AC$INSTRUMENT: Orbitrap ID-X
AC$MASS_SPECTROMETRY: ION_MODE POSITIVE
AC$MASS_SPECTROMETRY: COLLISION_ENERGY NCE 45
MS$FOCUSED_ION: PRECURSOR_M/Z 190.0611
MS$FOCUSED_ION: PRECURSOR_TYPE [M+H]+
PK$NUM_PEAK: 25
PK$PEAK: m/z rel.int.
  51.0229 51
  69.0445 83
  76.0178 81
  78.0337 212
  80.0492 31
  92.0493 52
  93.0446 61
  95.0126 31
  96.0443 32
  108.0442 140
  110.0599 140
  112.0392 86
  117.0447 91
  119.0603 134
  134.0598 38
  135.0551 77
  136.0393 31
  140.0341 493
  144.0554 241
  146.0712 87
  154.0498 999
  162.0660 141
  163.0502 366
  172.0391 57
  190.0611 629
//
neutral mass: 189.0538
formula: C9H7N3O2
fragments: 162.0660 C8H8N3O+, 144.0554 C8H6N3+, 78.0337 C5H4N+
